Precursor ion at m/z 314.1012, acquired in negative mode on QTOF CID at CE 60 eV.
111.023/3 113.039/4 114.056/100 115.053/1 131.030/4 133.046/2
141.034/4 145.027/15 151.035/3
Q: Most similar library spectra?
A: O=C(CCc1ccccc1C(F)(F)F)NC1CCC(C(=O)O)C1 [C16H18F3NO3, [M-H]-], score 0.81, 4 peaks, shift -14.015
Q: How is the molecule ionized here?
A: [M-H]-
Q: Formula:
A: C15H16F3NO3
Q: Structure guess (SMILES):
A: O=C(O)C1CCCN1C(=O)CCc1ccc(C(F)(F)F)cc1
